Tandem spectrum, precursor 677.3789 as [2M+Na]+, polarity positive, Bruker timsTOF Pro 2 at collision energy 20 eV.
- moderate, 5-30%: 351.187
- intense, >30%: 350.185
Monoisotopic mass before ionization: 327.1947
Give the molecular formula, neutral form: C19H25N3O2
Q: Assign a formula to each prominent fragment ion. 350.185 C19H25N3NaO2+
